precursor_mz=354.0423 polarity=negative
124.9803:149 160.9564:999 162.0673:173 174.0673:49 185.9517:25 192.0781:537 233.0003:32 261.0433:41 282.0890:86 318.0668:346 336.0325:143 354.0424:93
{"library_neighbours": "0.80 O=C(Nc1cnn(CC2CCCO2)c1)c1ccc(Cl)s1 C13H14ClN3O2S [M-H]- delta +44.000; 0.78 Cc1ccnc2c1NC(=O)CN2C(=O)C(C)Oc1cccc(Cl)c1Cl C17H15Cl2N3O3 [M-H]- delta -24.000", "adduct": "[M-H]-", "neutral_mass": "355.0490", "candidate_formulas": "C15H15Cl2N3O3 (+1.5 ppm), C14H9N7O3S (+2.3 ppm), C10H21Cl2F2N3S2 (-7.4 ppm), C7H11F5N5O4P (+7.6 ppm), C10H11ClN9O2P (+9.6 ppm); 130 CHNOPSFCl formulas within 10 ppm", "formula": "C15H15Cl2N3O3", "precursor_ion": "C15H14Cl2N3O3-", "groups": "amide, phenol, benzene ring, pyrazole, aryl chloride", "smiles": "O=C(Nc1cc(C2CCOCC2)[nH]n1)c1c(O)cc(Cl)cc1Cl", "instrument": "Bruker timsTOF Pro 2", "collision_energy": "40 eV", "ccs": "183.0"}
